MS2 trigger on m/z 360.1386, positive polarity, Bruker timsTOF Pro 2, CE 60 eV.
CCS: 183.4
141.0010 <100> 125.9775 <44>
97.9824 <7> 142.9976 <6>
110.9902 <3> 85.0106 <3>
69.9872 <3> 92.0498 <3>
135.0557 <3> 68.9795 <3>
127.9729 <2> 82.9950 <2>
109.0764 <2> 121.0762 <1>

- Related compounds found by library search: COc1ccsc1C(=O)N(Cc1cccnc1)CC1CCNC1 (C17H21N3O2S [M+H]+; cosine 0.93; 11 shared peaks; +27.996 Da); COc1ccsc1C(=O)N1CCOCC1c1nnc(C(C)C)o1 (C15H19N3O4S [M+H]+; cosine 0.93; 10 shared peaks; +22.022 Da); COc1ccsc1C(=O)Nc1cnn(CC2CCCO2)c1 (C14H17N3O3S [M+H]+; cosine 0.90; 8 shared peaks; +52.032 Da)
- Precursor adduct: [M+H]+
- Determine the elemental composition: C18H21N3O3S
- What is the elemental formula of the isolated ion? C18H22N3O3S+
- Assign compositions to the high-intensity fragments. 141.0010 C6H5O2S+, 110.9902 C5H3OS+, 85.0106 C4H5S+
- Chemical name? 1-(3-methoxythiophene-2-carbonyl)-N-(5-methylpyridin-2-yl)piperidine-3-carboxamide
- Which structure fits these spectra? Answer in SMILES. COc1ccsc1C(=O)N1CCCC(C(=O)Nc2ccc(C)cn2)C1
